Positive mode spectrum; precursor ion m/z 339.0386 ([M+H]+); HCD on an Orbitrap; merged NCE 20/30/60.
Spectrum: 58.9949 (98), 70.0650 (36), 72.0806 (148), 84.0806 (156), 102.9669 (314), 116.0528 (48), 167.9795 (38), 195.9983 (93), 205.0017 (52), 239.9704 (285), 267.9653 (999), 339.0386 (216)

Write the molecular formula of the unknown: C15H15ClN2OS2
Assigned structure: O=C(CSc1nc(-c2ccc(Cl)cc2)cs1)N1CCCC1
